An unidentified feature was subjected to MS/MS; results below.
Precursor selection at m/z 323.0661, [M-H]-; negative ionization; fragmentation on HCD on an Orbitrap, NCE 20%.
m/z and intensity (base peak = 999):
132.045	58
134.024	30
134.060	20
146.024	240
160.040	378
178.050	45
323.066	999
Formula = C17H12N2O5
Smiles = O=C(CN1C(=O)c2ccccc2C1=O)Nc1ccc2c(c1)OCO2
